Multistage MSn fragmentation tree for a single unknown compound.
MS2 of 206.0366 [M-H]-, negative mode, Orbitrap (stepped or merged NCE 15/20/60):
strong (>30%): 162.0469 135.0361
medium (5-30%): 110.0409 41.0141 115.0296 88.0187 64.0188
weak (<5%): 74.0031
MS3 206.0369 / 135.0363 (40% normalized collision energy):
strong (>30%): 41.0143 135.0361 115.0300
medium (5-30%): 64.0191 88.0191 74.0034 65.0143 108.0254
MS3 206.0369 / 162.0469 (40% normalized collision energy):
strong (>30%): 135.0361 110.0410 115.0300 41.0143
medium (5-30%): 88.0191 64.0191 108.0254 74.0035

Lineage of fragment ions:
C9H5FN3O2-, minus CO2 gives C8H5FN3-
{"formula": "C9H6FN3O2", "smiles": "c1(-n2ncc(C(=O)O)n2)ccc(F)cc1"}
